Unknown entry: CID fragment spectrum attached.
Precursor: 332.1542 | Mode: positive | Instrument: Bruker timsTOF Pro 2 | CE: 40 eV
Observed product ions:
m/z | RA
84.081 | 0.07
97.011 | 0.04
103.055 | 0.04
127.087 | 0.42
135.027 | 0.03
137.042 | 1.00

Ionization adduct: [M+H]+. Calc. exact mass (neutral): 331.1467. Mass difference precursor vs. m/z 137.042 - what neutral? C8H13N5O. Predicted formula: C16H21N5OS. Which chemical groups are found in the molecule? urea; pyrrolidine; thiophene. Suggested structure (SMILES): O=C(NC1CCCc2sccc21)N1CCCC1Cn1ccnn1. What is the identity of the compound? (2S)-N-(4,5,6,7-tetrahydro-1-benzothiophen-4-yl)-2-[(1H-1,2,3-triazol-1-yl)methyl]pyrrolidine-1-carboxamide.
